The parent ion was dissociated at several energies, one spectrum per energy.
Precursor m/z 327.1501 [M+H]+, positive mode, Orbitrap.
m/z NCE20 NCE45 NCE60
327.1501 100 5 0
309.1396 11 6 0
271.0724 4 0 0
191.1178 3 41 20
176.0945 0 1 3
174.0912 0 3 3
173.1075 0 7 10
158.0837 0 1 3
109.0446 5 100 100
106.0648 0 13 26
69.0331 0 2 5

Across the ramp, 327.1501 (C19H20FN2O2+) is the base peak at the low end and 109.0446 (C7H6F+) at the high end.
fragments: 309.1396 C19H18FN2O+, 191.1178 C11H15N2O+, 109.0446 C7H6F+, 106.0648 C7H8N+
formula: C19H19FN2O2
smiles: Cc1ccc(NC(=O)Cc2ccc(F)cc2)cc1N1CCCC1=O
name: 2-(4-fluorophenyl)-N-[4-methyl-3-(2-oxopyrrolidin-1-yl)phenyl]acetamide
